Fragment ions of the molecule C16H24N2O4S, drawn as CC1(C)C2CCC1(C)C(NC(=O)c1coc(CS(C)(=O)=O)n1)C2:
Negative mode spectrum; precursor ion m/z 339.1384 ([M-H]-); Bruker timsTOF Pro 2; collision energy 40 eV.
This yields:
strong (>30%): 118.9805 78.9865
medium (5-30%): 339.1384 295.1490 259.1451 160.0069 158.0148 63.9630
weak (<5%): 244.1026 142.9910 103.9570 95.0257
CCS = 186.8
